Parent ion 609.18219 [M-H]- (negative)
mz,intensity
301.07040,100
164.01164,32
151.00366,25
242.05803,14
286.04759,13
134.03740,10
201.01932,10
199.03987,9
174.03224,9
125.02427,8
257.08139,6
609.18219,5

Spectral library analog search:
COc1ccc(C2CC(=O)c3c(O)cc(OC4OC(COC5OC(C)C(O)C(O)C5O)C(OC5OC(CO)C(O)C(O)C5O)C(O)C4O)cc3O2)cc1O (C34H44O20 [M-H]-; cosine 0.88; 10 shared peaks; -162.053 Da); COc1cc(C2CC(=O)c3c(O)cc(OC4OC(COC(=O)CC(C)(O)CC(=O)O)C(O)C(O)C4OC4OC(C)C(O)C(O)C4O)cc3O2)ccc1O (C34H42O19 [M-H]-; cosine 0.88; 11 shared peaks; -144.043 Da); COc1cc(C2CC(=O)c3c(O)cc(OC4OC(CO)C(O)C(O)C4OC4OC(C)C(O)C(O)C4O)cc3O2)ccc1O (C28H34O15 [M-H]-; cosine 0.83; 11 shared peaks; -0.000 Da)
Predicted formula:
C28H34O15
How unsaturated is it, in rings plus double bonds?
12
How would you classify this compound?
Phenylpropanoids and polyketides > Flavonoids > Flavonoid glycosides
NP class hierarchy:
Shikimates and Phenylpropanoids > Flavonoids > Flavanones
Can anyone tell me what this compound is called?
hesperidin
Compound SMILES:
C1(O)C(OCC2OC(Oc3cc(O)c4c(c3)OC(c3ccc(OC)c(O)c3)CC4=O)C(O)C(O)C2O)OC(C)C(O)C1O
Natural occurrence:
Citrus reticulata, Citrus deliciosa, Citrus unshiu and others
Instrument:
Orbitrap ID-X
Which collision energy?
stepped or merged NCE 20/45/60
